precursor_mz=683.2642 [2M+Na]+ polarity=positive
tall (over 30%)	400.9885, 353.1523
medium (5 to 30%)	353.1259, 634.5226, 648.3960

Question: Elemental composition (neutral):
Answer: C18H19FN2O3
Question: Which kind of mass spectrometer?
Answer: Bruker timsTOF Pro 2
Question: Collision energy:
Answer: 40 eV
Question: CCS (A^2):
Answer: 245.0
